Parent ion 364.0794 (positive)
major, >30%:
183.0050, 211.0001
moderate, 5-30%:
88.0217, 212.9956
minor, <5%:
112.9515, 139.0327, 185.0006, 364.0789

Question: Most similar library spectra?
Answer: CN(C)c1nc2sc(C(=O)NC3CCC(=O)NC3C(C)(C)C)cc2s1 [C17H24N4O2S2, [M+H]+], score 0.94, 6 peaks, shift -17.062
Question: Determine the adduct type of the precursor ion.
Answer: [M+H]+
Question: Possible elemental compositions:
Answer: C10H16F3N3O6S (+2.6 ppm), C10H19FNO10P (-2.6 ppm), C16H17N3O3S2 (+2.7 ppm), C16H10ClN9 (-7.3 ppm), C9H15F6NO7 (-8.7 ppm); 122 CHNOPSFCl formulas within 10 ppm
Question: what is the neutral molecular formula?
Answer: C16H17N3O3S2
Question: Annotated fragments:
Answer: 211.0001 C8H7N2OS2+, 183.0050 C7H7N2S2+
Question: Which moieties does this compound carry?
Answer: amide, methoxy, benzene ring, thiophene, thiazole
Question: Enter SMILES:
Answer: COc1ccc(OC)c(NC(=O)c2cc3sc(N(C)C)nc3s2)c1
Question: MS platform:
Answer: Bruker timsTOF Pro 2
Question: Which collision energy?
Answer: 20/40/60 eV combined
Question: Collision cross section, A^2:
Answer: 186.2
